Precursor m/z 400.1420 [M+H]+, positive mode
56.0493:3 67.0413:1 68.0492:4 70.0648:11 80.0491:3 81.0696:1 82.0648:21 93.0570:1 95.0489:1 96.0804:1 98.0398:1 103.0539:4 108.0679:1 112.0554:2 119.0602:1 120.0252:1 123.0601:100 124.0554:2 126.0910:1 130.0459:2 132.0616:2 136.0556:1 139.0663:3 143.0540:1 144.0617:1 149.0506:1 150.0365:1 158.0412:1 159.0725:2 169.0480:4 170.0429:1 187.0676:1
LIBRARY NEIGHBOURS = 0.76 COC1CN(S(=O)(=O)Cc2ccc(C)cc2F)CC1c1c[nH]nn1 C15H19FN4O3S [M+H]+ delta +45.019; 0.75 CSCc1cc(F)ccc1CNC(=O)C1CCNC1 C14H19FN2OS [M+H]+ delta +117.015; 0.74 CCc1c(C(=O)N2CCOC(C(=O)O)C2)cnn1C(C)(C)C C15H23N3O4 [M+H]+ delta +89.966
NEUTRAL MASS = 399.1341
FORMULA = C17H20F3N5OS
DIAGNOSTIC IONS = 70.0648 = pyrrolinium (proline/pyrrolidine immonium)
SMILES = CSCc1cc(F)ccc1CNC(=O)c1nnn(C2CCNC2)c1C(F)F
INSTRUMENT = Orbitrap ID-X
COLLISION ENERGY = NCE 60%
